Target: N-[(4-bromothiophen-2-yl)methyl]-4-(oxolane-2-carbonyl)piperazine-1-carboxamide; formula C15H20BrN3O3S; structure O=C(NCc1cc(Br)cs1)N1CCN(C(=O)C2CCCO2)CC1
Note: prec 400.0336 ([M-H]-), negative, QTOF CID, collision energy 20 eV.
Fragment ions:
160.9053=27 C4H2BrS-
183.1101=59
183.1149=100 C9H15N2O2-
215.9137=12 C6H3BrNOS-
400.0354=56 C15H19BrN3O3S-
CCS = 193.1
